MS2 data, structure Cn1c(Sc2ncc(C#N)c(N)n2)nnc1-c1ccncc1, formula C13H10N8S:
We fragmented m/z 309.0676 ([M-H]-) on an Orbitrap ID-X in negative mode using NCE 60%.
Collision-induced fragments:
[57.9757, 100]|[90.0100, 20]|
[103.0179, 8]|[117.0211, 40]|
[159.0681, 27]|[176.0167, 10]|
[191.0402, 63]|[250.0852, 9]
